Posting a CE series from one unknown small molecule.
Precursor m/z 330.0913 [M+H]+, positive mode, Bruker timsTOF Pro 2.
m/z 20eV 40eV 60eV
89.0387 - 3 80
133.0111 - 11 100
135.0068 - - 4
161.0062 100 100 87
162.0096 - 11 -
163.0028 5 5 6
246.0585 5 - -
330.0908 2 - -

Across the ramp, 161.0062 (C9H5OS+) is the base peak at the low end and 133.0111 (C8H5S+) at the high end.
{"fragments": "161.0062 C9H5OS+, 133.0111 C8H5S+", "formula": "C16H15N3O3S", "smiles": "Cc1nnc(C2COCCN2C(=O)c2cc3ccccc3s2)o1"}
